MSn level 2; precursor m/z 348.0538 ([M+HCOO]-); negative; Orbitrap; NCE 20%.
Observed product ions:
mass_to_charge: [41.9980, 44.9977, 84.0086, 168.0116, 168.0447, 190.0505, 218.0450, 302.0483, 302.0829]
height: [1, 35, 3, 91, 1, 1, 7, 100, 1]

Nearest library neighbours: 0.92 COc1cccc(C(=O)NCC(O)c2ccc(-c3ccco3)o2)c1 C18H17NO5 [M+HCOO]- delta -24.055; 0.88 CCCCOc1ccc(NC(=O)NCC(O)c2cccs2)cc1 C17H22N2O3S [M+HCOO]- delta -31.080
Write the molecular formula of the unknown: C15H13NO4S
What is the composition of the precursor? C16H14NO6S-
What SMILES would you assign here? O=C(NCC(O)c1ccc(-c2ccco2)o1)c1cccs1
